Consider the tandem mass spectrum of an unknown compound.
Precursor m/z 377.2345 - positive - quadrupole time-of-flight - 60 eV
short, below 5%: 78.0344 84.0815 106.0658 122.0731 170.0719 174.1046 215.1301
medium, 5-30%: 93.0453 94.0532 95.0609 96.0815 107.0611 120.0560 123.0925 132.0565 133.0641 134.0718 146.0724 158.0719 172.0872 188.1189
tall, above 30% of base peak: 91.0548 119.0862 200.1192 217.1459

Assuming [M+H]+, subtracting the adduct gives 377.2345 - 1.0073 = 376.2272 Da for the neutral.
A 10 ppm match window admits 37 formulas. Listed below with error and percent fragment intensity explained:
C20H29FN4O2 -0.6 ppm, 97%
C23H28N4O +2.4 ppm, 97%
C13H26F2N10O +3.5 ppm, 69%
C16H25FN10 +6.5 ppm, 97%
C20H32N4OS -6.5 ppm, 97%
No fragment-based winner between C23H28N4O and C16H25FN10; C23H28N4O is assigned (+2.4 ppm, RDBE 12).
Reading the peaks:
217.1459 C12H17N4+, loss of C11H12O
200.1192 C12H14N3+, loss of C11H15NO
188.1189 C11H14N3+, loss of C12H15NO
132.0565 C7H6N3+, loss of C16H23NO
119.0862 C9H11+, loss of C14H18N4O
Likely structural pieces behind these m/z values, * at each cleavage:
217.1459 *N1CCCC(Cc2nnc3ccccn23)C1
200.1192 *CCCC(C*)Cc1nnc2ccccn12
132.0565 *Cc1nnc2ccccn12
119.0862 *C(C)(C)c1ccccc1
The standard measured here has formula C23H28N4O and structure CC(C)(CC(=O)N1CCCC(Cc2nnc3ccccn23)C1)c1ccccc1.
